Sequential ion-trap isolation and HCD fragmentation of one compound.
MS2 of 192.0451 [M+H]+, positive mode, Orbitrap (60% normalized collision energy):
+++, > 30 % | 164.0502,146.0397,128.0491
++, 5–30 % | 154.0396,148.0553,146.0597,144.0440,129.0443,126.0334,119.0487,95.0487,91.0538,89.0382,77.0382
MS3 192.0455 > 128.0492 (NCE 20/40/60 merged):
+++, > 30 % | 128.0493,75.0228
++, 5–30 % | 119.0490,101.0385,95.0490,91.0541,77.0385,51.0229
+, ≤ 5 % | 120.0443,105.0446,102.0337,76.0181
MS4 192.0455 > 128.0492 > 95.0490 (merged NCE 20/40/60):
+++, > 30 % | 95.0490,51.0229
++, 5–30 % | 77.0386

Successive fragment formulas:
C10H7FNO2+ -(CHFO2)-> C9H6N+
Q: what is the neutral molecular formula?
C10H6FNO2
Putative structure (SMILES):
c1cc(F)c2ncc(C(=O)O)cc2c1
